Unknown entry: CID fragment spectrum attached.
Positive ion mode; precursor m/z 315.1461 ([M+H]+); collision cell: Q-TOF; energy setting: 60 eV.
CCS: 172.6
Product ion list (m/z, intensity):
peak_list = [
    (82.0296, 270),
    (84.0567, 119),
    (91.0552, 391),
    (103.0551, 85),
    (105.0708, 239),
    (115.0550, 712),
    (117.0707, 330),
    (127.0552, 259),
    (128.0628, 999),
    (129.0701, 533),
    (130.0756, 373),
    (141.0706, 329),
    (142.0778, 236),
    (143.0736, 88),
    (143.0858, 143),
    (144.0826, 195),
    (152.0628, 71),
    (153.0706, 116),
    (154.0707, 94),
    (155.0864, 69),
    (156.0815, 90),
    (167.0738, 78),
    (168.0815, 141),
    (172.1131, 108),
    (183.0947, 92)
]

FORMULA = C16H18N4O3
SMILES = Cn1nncc1C(=O)NCC1CCCc2ccc(C(=O)O)cc21
